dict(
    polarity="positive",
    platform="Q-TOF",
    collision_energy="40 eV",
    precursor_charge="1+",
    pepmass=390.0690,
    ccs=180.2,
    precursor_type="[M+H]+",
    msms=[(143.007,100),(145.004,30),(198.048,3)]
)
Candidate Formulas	C12H20FNO8S2 (+0.7 ppm), C15H17ClFN3O4S (+1.3 ppm), C14H16ClN3O8 (-2.2 ppm), C16H18ClF2N3S2 (+4.8 ppm), C13H14ClF2N7OS (-5.1 ppm); 187 CHNOPSFCl formulas within 10 ppm
Formula	C15H17ClFN3O4S
Fragments	143.007 C7H5ClF+
Groups	sulfonamide, benzene ring, aryl fluoride, aryl chloride
Smiles	Cc1noc(C2CCC(CNS(=O)(=O)Cc3cc(Cl)ccc3F)O2)n1
